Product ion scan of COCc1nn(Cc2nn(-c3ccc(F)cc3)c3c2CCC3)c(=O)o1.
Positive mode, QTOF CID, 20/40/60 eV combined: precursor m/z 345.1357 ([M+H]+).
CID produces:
- tall (over 30%): 215.099 [C13H12FN2+],345.137 [C17H18FN4O3+]
- medium (5 to 30%): 95.029 [C6H4F+],135.048,148.056,174.072,175.078,188.088
- short (up to 5%): 67.055,122.041,160.056,173.056,186.068,187.069 [C11H8FN2+],200.077 [C12H9FN2+]
CCS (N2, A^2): 183.0
